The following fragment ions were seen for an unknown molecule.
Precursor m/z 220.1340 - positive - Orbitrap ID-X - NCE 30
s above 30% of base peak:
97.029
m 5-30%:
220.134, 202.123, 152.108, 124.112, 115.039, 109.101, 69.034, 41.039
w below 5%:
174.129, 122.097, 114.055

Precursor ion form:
[M+H-H2O]+
Assigned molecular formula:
C13H19NO3
What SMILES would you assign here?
C12CCCCC1CN(C(=O)C1(C(=O)O)CC1)C2
